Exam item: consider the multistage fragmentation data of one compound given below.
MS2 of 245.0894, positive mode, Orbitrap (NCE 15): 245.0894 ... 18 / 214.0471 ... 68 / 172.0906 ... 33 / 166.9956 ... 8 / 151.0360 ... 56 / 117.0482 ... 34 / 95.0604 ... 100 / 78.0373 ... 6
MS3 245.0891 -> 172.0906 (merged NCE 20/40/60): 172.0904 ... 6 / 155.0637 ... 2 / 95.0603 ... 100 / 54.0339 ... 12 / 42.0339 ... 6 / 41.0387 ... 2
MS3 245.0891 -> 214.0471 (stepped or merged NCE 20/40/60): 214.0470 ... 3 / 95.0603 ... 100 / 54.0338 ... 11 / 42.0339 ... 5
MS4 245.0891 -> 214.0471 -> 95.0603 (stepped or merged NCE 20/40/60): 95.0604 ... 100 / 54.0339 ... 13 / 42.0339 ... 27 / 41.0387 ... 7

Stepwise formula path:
C9H17N4S2+ -(C2H3NS)-> C7H14N3S+
C9H17N4S2+ -(CH5N)-> C8H12N3S2+ -(C3H5NS2)-> C5H7N2+
Adduct	[M+H]+
Formula	C9H16N4S2
Class	Imidazoles
Smiles	CN=C(S)NCCSCc1nc[nH]c1C
Name	Metiamide
